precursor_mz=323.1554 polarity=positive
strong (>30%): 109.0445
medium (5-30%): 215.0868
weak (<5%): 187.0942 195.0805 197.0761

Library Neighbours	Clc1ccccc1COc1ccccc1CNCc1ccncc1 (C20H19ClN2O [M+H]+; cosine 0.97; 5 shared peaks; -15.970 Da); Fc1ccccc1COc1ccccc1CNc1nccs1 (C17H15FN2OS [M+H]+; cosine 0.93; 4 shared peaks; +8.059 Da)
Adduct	[M+H]+
Neutral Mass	322.1481
Formula	C20H19FN2O
Smiles	Fc1ccccc1COc1ccccc1CNCc1cccnc1
Name	1-{2-[(2-fluorobenzyl)oxy]phenyl}-N-(pyridin-3-ylmethyl)methanamine
Instrument	Orbitrap ID-X
Collision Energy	NCE 30
